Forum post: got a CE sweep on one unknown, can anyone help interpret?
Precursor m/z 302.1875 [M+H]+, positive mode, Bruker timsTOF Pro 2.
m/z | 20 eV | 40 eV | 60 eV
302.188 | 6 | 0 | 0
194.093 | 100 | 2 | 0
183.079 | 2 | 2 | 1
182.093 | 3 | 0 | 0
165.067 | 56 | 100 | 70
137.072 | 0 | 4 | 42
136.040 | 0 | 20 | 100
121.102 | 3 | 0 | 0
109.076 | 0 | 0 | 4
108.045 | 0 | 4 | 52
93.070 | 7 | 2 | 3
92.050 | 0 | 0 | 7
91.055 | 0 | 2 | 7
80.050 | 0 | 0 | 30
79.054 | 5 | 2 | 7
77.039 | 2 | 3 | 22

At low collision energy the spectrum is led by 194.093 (C9H12N3O2+); at high energy, 136.040 (C7H6NO2+) takes over.
Question: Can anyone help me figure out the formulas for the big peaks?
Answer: 194.093 C9H12N3O2+; 165.067 C8H9N2O2+; 137.072 C7H9N2O+; 136.040 C7H6NO2+; 108.045 C6H6NO+; 80.050 C5H6N+; 77.039 C6H5+
Question: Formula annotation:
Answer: C17H23N3O2
Question: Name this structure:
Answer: 4-(2,3-dicyclopropylazetidine-1-carbonyl)-2,5,6-trimethyl-2,3-dihydropyridazin-3-one
Question: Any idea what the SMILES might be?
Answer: Cc1nn(C)c(=O)c(C(=O)N2CC(C3CC3)C2C2CC2)c1C
